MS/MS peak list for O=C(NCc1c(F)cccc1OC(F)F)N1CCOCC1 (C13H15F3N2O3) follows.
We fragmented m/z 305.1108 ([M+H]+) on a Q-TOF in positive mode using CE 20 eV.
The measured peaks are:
70.0297	3 C3H4NO+
88.0767	36 C4H10NO+
114.0555	89 C5H8NO2+
152.0511	100 C8H7FNO+
175.0371	11 C8H6F3O+
285.1052	18 C13H15F2N2O3+
305.1108	48 C13H16F3N2O3+
Ion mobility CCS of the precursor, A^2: 162.1
